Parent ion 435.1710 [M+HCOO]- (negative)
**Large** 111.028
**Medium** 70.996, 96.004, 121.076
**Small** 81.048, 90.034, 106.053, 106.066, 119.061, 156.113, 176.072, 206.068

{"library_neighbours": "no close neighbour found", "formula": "C19H26N4O3S", "fragments": "121.076 C7H9N2-, 111.028 C6H7S-, 106.066 C7H8N-, 96.004 C5H4S-, 90.034 C6H4N-", "groups": "amide, lactam, methoxy, thiophene, pyrazole", "smiles": "c1sc(C)c(C)c1C(=O)NCC1CC(=O)N(CCOC)C1c1cnn(C)c1", "instrument": "Bruker timsTOF Pro 2", "collision_energy": "60 eV", "ccs": "201.6"}
